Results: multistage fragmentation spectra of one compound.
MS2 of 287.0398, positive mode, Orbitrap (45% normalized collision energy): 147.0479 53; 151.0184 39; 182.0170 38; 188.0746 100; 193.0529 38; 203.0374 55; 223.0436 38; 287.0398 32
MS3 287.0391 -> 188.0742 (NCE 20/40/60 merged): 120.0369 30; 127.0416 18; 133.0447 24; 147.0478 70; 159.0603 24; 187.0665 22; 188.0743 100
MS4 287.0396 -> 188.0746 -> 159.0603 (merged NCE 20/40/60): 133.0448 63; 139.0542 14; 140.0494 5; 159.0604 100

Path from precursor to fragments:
C12H10ClF2N2O2+ -(CHClFO2)-> C11H9FN2+ -(HN2)-> C11H8F+
Q: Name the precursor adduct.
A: [M+H]+
Q: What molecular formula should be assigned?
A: C12H9ClF2N2O2
Q: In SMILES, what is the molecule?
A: Cc1nn(-c2ccccc2Cl)c(C(F)F)c1C(=O)O
Q: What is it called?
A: 1-(2-chlorophenyl)-5-(difluoromethyl)-3-methyl-1H-pyrazole-4-carboxylic acid
